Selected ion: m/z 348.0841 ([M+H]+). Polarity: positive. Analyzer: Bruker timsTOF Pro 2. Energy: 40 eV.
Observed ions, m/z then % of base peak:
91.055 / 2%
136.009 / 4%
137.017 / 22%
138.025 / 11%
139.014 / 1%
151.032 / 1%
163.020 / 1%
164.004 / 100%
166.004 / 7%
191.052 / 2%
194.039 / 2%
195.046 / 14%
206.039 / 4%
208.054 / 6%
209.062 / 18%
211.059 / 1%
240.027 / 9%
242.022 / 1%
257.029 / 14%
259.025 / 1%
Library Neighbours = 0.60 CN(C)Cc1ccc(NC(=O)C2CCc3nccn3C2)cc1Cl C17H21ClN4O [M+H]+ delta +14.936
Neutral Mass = 347.0762
Formula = C16H17N3O2S2
Smiles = O=C(Cc1cn2ccsc2n1)NCCS(=O)Cc1ccccc1
Name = 2-{imidazo[2,1-b][1,3]thiazol-6-yl}-N-(2-phenylmethanesulfinylethyl)acetamide
